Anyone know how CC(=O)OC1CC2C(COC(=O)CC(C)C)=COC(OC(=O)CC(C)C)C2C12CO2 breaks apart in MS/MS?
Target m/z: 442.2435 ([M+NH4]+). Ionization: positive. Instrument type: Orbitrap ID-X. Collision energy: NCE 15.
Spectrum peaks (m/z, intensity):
dominant [>30%] at m/z 161.0599	323.1495.
intermediate [5-30%] at m/z 85.0649	133.0650	149.0600	150.0916	151.0756	178.0867	179.0708	238.1080.
minor [<5%] at m/z 74.0965	105.0700	131.0492	160.0760	191.0707	293.1391.
